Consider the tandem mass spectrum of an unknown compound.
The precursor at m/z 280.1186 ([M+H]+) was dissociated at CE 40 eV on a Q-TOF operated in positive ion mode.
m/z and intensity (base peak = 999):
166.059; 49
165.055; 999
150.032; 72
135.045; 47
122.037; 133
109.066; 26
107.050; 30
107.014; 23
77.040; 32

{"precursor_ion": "C14H18NO5+", "formula": "C14H17NO5", "groups": "carboxylic acid, amide, methoxy, benzene ring, pyrrolidine", "smiles": "COc1ccc(C(=O)N2CCCC2C(=O)O)c(OC)c1"}
